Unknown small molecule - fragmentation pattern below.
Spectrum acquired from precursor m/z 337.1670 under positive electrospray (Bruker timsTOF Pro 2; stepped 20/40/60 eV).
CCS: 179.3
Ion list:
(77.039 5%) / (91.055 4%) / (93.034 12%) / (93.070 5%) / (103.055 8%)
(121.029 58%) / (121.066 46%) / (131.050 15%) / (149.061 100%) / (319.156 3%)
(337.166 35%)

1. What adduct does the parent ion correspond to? [M+H]+
2. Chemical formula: C19H20N4O2
3. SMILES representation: CCOc1ccccc1C(=O)Nc1ccccc1-c1nncn1CC
